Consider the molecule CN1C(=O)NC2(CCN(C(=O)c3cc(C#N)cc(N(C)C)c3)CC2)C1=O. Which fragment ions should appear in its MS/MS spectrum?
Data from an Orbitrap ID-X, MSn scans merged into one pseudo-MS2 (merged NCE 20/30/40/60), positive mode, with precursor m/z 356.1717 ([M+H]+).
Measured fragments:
- over 30%: 145.0760 [C9H9N2+],163.0866 [C9H11N2O+],173.0710 [C10H9N2O+]
- 5 to 30%: 42.0338 [C2H4N+],77.0385 [C6H5+],89.0385,91.0541,95.0491 [C6H7O+],103.0416 [C7H5N+],104.0493 [C7H6N+],116.0494 [C8H6N+],117.0572 [C8H7N+],118.0650 [C8H8N+],128.0494 [C9H6N+],129.0446 [C8H5N2+],130.0525 [C8H6N2+],356.1711 [C18H22N5O3+]
- up to 5%: 51.0229 [C4H3+],147.0552 [C8H7N2O+],148.0630 [C8H8N2O+]
